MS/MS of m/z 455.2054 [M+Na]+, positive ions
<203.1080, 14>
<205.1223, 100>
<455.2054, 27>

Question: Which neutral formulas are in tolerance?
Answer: C21H33FO8 (+0.5 ppm), C17H30ClFN8O2 (-0.6 ppm), C24H32O7 (+3.2 ppm), C15H29FN10O2S (-4.1 ppm), C18H39ClFN2O2PS (+4.5 ppm); 64 CHNOPSFCl formulas within 5 ppm
Question: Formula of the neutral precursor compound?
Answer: C24H32O7
Question: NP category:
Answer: Shikimates and Phenylpropanoids > Lignans
Question: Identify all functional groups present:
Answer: alcohol, methoxy, benzene ring
Question: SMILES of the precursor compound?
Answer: COc1cc2c(c(OC)c1OC)-c1c(cc(OC)c(OC)c1OC)CC(C)(O)C(C)C2
Question: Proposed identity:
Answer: Schisandrin
Question: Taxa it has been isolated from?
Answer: Schisandra chinensis, Schisandra rubriflora, Schisandra sphenanthera and others
Question: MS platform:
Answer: Orbitrap ID-X
Question: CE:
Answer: 30% (normalized)
